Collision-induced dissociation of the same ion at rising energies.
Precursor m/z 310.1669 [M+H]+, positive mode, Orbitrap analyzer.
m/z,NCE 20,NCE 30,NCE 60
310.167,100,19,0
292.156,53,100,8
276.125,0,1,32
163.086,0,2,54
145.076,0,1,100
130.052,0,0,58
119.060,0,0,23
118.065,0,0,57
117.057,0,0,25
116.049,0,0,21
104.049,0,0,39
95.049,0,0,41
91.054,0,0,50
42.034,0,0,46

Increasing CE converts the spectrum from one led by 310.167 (C17H20N5O+) to one led by 145.076 (C9H9N2+).
1. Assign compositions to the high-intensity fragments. 292.156 C17H18N5+, 276.125 C16H14N5+, 163.086 C9H11N2O+, 145.076 C9H9N2+, 130.052 C8H6N2+, 119.060 C7H7N2+, 118.065 C8H8N+, 117.057 C8H7N+
2. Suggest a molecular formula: C17H19N5O
3. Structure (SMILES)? c1(C#N)cc(C(=O)Nc2n[nH]c(C3CC3)c2C)cc(N(C)C)c1
